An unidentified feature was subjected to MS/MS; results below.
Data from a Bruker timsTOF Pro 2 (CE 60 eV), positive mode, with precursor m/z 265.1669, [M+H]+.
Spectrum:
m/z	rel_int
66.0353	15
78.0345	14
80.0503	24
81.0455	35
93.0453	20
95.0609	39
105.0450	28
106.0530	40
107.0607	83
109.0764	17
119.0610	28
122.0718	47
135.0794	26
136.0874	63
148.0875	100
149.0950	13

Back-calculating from [M+H]+, 265.1669 - 1.0073 yields a neutral mass of 264.1596 Da.
For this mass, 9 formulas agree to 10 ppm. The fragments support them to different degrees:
C10H21FN4O3 -0.5 ppm, 3%
C11H25N2O3P -2.5 ppm, 3%
C13H20N4O2 +3.8 ppm, 97%
C8H18F2N8 -9.9 ppm, 33%
On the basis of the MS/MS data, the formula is C13H20N4O2 (+3.8 ppm; 6 rings and double bonds).
Proposed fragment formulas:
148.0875 C8H10N3+, loss of C5H11NO2
136.0874 C7H10N3+, loss of C6H11NO2
122.0718 C6H8N3+, loss of C7H13NO2
107.0607 C6H7N2+, loss of C7H14N2O2
106.0530 C6H6N2+, loss of C7H15N2O2
Substructure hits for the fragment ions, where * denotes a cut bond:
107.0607 *Cc1nc(*)cc(C)n1
106.0530 *Cc1nc(*)cc(C)n1
Verdict: 1-[2-(ethoxymethyl)-6-methylpyrimidin-4-yl]-1,4-diazepan-5-one, formula C13H20N4O2, SMILES C(C)OCc1nc(C)cc(N2CCNC(=O)CC2)n1.
